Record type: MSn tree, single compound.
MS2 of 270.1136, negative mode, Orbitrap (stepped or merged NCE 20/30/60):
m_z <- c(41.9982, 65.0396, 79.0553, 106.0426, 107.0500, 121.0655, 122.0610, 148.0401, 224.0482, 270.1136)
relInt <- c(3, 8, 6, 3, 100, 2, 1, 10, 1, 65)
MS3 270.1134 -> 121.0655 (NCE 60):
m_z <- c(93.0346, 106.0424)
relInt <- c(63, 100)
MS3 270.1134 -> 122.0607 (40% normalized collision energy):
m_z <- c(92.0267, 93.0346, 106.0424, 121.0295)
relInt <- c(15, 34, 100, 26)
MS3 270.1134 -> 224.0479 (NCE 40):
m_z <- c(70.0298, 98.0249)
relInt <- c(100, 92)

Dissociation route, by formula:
C16H16NO3- -(C8H7NO2)-> C8H9O-
C16H16NO3- -(C9H8O2)-> C7H8NO-
C16H16NO3- -(C2H8N)-> C14H8O3-
Adduct: [M-H]-. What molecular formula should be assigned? C16H17NO3. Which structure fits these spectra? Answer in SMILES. COc1cccc(CNC(=O)Cc2cccc(O)c2)c1.
